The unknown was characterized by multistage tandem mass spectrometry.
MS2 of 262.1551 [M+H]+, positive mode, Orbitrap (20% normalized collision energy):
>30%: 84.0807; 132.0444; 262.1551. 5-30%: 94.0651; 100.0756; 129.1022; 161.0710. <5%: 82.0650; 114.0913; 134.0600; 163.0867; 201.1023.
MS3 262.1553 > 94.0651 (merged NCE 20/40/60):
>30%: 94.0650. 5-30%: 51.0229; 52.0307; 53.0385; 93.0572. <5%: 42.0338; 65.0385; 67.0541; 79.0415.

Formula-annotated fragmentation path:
C14H20N3O2+ -(C8H12N2O2)-> C6H8N+
FORMULA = C14H19N3O2
SMILES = c1cc2oc(CNCC3(O)CCN(C)C3)cc2cn1
